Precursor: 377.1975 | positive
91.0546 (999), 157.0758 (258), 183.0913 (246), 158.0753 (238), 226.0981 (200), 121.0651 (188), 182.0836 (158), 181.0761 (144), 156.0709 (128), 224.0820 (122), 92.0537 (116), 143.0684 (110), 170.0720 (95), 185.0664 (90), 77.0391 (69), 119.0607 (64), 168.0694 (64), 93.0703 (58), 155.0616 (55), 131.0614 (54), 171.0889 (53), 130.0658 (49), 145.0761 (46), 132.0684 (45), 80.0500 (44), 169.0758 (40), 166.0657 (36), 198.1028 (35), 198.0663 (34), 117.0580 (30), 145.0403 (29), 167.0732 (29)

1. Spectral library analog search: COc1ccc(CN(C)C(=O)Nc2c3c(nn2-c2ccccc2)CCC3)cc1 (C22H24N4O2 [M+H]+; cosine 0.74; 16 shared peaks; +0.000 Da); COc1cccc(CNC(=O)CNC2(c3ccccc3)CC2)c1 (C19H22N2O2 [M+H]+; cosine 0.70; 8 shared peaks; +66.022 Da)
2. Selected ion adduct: [M+H]+
3. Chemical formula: C22H24N4O2
4. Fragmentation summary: 226.0981 C13H12N3O+, 224.0820 C13H10N3O+, 183.0913 C12H11N2+, 182.0836 C12H10N2+, 181.0761 C12H9N2+, 157.0758 C10H9N2+, 121.0651 C8H9O+, 91.0546 C7H7+
5. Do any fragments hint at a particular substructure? 91.0546 = benzyl/tropylium, 77.0391 = phenyl
6. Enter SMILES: COc1ccccc1CN(C)C(=O)Nc1c2c(nn1-c1ccccc1)CCC2
7. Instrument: Bruker timsTOF Pro 2
8. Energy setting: 60 eV
9. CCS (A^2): 188.9
